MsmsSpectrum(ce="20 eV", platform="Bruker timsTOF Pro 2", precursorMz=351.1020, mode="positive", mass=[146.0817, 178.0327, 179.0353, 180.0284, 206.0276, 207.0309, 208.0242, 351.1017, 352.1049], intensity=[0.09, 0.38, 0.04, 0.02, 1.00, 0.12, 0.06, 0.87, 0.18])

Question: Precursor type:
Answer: [M+H]+
Question: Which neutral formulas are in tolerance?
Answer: C16H18N2O5S (+3.1 ppm), C19H14F4O2 (+4.9 ppm), C12H11F5N6O (+9.4 ppm); 113 CHNOPSFCl formulas within 10 ppm
Question: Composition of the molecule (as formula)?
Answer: C16H18N2O5S
Question: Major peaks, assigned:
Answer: 206.0276 C10H8NO2S+; 178.0327 C9H8NOS+; 146.0817 C6H12NO3+
Question: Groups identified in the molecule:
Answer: ester; amide; morpholine; furan; thiazole
Question: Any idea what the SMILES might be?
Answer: Cc1ccc(-c2nc(CC(=O)OCC(=O)N3CCOCC3)cs2)o1
